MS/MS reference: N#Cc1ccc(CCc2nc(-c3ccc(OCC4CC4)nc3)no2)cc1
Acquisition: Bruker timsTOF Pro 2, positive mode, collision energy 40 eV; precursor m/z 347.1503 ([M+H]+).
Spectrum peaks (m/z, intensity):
mz,intensity
103.0547,41
108.0561,58
116.0502,104
118.0404,94
119.0247,27
121.0402,303
130.0658,508
136.0511,722
137.0353,319
177.0539,788
275.0936,133
293.1039,999
